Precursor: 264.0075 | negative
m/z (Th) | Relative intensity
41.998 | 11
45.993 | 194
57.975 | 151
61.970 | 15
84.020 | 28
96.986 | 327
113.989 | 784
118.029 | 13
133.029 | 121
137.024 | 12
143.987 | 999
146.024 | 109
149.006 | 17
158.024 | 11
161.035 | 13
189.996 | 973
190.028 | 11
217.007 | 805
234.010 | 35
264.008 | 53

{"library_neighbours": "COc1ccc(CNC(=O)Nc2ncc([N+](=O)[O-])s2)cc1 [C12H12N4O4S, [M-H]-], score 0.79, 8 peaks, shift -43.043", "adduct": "[M-H]-", "candidate_formulas": "C11H8FN3S2 (+1.5 ppm), C8H9F2N3OS2 (-2.8 ppm), C13H4ClN5 (-2.8 ppm), C10H7N3O4S (-3.6 ppm); 19 CHNOPSFCl formulas within 5 ppm", "formula": "C10H7N3O4S", "fragments": "234.010 C10H6N2O3S-; 217.007 C10H5N2O2S-; 143.987 C3H2N3O2S-; 113.989 C3H2N2OS-; 96.986 C3HN2S-; 45.993 NO2-", "neutral_losses": "NO (nitric oxide) to 234.010", "groups": "amide; phenol; nitro; benzene ring; thiazole", "smiles": "s1c([N+](=O)[O-])cnc1NC(=O)c1ccccc1O", "name": "Tizoxanide", "instrument": "Orbitrap ID-X", "collision_energy": "NCE 30%"}
